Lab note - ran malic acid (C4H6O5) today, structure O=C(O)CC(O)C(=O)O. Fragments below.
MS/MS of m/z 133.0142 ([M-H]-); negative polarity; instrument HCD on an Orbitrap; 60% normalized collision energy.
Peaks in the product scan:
peak_list = [(41.0028,67,"C2HO-"),(43.0184,100,"C2H3O-"),(44.9977,26,"CHO2-"),(59.0132,9,"C2H3O2-"),(71.0132,79,"C3H3O2-"),(72.9925,49,"C2HO3-")]
